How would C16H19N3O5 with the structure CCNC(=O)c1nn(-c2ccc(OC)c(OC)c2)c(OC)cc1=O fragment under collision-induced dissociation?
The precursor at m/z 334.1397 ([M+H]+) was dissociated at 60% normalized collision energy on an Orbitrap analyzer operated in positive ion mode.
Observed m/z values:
**30-100%** 155.0707, 79.0543 [C6H7+], 95.0493 [C6H7O+], 94.0415 [C6H6O+], 165.0666, 122.0365 [C7H6O2+], 109.0650 [C7H9O+]
**5-30%** 66.0464, 137.0602 [C8H9O2+], 105.0450, 125.0600 [C7H9O2+], 81.0700 [C6H9+], 152.0711, 53.0386, 77.0387 [C6H5+], 92.0258 [C6H4O+]
